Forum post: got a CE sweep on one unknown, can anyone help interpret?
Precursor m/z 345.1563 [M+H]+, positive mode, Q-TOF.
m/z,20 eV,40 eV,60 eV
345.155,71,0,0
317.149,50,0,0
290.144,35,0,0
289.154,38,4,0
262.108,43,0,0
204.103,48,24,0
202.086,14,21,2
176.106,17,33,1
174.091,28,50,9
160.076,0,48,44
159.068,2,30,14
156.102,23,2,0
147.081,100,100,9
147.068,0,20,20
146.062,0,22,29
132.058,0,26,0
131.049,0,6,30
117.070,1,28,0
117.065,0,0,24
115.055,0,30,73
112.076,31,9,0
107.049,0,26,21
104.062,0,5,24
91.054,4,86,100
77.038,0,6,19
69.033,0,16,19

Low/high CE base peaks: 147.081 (C10H11O+) / 91.054 (C7H7+).
Q: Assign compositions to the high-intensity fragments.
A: 174.091 C11H12NO+; 160.076 C10H10NO+; 159.068 C8H7N4+; 147.081 C10H11O+; 147.068 C7H7N4+; 146.062 C9H8NO+; 132.058 C7H6N3+; 131.049 C9H7O+
Q: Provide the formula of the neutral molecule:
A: C17H20N4O4
Q: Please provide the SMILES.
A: COc1ccc(C2(NC(=O)c3cn(C4COCC4O)nn3)CC2)cc1
